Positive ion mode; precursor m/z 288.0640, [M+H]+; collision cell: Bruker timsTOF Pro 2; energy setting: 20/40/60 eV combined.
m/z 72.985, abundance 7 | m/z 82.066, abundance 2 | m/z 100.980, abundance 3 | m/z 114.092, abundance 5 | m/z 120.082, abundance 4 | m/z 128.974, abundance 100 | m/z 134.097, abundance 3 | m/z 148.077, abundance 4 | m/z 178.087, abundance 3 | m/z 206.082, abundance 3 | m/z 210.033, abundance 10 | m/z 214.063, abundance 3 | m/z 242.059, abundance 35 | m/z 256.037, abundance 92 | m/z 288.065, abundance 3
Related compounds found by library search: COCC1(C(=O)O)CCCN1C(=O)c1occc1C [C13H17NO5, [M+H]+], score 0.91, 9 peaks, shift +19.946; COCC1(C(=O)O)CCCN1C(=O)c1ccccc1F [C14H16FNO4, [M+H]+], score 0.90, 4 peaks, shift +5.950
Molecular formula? C12H14ClNO5
Structure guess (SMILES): COCC1(C(=O)O)CCCN1C(=O)c1ccc(Cl)o1
